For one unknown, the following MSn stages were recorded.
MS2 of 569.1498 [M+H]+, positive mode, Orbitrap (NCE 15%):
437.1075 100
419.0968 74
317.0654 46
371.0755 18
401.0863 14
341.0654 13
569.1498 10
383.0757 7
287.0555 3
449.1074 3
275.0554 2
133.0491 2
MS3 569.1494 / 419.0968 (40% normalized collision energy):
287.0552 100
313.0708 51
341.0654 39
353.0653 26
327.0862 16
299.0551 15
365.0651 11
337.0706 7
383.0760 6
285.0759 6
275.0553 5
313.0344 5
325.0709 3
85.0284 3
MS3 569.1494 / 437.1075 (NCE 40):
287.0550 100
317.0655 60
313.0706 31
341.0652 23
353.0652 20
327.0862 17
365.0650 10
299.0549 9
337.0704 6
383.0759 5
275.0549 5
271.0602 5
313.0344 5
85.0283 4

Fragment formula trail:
C25H29O15+, minus C5H10O5 gives C20H19O10+
C25H29O15+, minus C5H8O4 gives C20H21O11+
Q: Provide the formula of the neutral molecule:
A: C25H28O15
Q: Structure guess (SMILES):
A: COc1cc2c(=O)c3c(O)c(C4OC(CO)C(O)C(O)C4OC4OCC(O)(CO)C4O)c(O)cc3oc2cc1O
Q: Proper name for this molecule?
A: Polygalaxanthone XI
Q: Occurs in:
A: Polygala tenuifolia
